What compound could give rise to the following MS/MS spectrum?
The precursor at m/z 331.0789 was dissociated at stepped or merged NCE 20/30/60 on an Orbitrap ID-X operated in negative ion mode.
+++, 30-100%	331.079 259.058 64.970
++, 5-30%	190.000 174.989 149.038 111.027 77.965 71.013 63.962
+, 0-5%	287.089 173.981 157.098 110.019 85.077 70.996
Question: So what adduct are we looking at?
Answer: [M-H]-
Question: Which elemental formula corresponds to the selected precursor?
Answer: C13H19N2O4S2-
Question: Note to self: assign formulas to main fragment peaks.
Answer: 259.058 C10H15N2O2S2-; 149.038 C4H9N2O2S-; 111.027 C6H7S-; 64.970 HO2S-; 63.962 O2S-
Question: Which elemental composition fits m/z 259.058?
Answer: C10H15N2O2S2-
Question: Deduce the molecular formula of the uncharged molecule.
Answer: C13H20N2O4S2
Question: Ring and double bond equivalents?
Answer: 5
Question: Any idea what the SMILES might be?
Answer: c1(S(=O)(=O)N2CCN(CCC(=O)O)CC2)sc(C)cc1C
